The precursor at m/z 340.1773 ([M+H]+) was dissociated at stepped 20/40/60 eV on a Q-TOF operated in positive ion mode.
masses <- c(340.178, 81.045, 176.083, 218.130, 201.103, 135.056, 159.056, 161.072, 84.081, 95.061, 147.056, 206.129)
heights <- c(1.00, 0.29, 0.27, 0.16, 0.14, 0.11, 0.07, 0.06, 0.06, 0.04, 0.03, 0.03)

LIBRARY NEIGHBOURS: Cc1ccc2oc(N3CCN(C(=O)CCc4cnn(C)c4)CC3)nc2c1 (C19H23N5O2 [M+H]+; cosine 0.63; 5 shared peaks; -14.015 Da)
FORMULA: C18H21N5O2
RDBE: 11
SMILES: CC1CC(NC(=O)CCc2cn[nH]c2)CN1c1nc2ccccc2o1
